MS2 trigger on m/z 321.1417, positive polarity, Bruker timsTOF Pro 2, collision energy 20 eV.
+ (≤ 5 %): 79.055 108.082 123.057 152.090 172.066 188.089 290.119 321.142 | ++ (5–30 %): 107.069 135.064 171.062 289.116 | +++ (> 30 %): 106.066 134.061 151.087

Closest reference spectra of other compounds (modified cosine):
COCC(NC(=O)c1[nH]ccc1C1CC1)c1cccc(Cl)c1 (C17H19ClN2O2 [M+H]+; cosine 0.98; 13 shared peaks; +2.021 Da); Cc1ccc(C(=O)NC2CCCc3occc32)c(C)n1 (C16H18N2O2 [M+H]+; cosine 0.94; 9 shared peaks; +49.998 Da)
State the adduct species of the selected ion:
[M+H]+
So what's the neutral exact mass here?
320.1336
Formula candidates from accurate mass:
C10H18F2N8S (+0.3 ppm), C17H18F2N2O2 (+2.5 ppm), C11H20N4O7 (+3.8 ppm), C22H21Cl (+3.9 ppm); 45 CHNOPSFCl formulas within 10 ppm
Molecular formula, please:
C17H18F2N2O2
What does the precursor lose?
CH4O (methanol) to 289.116
Chemical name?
3-cyclopropyl-N-[1-(3,4-difluorophenyl)-2-methoxyethyl]-1H-pyrrole-2-carboxamide
Top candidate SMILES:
COCC(NC(=O)c1[nH]ccc1C1CC1)c1ccc(F)c(F)c1
